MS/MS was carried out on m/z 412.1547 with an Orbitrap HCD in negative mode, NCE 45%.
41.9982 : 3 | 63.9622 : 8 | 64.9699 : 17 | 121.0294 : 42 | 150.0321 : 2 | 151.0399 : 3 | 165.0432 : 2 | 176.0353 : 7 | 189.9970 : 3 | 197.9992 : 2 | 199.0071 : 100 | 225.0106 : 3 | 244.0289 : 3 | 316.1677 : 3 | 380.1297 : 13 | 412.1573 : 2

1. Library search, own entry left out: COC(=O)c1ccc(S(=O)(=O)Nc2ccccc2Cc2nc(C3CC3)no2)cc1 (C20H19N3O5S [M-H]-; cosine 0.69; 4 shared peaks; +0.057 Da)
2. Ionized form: [M-H]-
3. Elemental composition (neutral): C18H27N3O6S
4. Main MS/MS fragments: 380.1297 C17H22N3O5S-, 225.0106 C9H7NO4S-, 199.0071 C8H7O4S-, 151.0399 C8H7O3-, 121.0294 C7H5O2-, 64.9699 HO2S-, 63.9622 O2S-, 41.9982 CNO-
5. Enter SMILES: COC(=O)c1ccc(OC)c(S(=O)(=O)NCC2CCN(C(=O)N(C)C)CC2)c1
